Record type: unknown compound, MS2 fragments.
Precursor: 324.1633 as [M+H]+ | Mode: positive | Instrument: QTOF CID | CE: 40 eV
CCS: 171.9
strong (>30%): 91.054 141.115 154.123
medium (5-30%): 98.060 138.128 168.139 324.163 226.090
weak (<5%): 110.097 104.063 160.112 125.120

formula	C17H25NO3S
smiles	O=S(=O)(CCN1CCOC2CCCCC21)Cc1ccccc1
